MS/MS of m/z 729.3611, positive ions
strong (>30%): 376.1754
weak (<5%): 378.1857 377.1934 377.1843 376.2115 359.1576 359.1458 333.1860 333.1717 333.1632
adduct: [2M+Na]+
formula: C19H23N5O2
fragments: 376.1754 C19H23N5NaO2+
instrument: Bruker timsTOF Pro 2
collision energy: 60 eV
ccs: 264.7
